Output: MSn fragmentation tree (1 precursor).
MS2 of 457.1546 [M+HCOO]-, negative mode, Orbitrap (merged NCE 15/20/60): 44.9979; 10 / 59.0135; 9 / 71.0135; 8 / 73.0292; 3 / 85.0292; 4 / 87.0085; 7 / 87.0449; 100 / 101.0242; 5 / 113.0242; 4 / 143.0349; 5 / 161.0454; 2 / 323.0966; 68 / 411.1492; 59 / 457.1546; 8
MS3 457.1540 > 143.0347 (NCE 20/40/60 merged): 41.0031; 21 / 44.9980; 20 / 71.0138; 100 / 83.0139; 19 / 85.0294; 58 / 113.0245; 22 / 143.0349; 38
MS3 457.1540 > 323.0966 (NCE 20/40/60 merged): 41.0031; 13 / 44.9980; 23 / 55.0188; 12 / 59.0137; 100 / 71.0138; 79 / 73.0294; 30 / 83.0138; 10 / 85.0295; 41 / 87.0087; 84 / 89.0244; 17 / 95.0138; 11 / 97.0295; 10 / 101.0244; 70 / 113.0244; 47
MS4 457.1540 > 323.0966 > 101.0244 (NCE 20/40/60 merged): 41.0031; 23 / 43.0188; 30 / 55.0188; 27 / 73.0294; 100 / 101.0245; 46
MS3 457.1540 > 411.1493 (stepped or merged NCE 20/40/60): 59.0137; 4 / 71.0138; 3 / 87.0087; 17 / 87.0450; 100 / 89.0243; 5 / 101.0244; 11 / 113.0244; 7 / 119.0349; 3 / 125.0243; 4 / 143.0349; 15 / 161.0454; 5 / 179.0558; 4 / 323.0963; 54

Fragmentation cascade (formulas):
C17H29O14- -(C11H22O10)-> C6H7O4-
C17H29O14- -(C5H10O4)-> C12H19O10- -(C8H14O7)-> C4H5O3-
C17H29O14- -(CH2O2)-> C16H27O12-
Question: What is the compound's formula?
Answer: C16H28O12
Question: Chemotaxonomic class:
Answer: Organooxygen compounds / Carbohydrates and carbohydrate conjugates
Question: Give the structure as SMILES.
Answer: CC(C)C(=O)OC1C(O)C(CO)OC(OC2OC(CO)C(O)C(O)C2O)C1O
